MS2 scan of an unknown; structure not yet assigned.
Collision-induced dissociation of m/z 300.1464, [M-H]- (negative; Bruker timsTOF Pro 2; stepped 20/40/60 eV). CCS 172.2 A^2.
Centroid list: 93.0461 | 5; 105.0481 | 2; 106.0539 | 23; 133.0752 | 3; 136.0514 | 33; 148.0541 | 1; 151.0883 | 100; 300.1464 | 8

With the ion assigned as [M-H]-, the free molecule has mass 300.1464 + 1.0073 = 301.1537.
Elemental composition C15H19N5O2 (-0.7 ppm, RDBE 9), picked from 22 formulas within 10 ppm.
Observed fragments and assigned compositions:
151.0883 C8H11N2O-, loss of C7H7N3O
136.0514 C6H6N3O-, loss of C9H12N2O
106.0539 C6H6N2-, loss of C9H12N3O2
93.0461 C5H5N2-, loss of C10H13N3O2
Observed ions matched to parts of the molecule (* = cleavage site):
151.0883 *C1CCCOC1c1cn[nH]c1
136.0514 *NC(=O)c1cncnc1C
93.0461 *c1cncnc1C
Answer: C15H19N5O2, Cc1ncncc1C(=O)NCC1CCCOC1c1cn[nH]c1
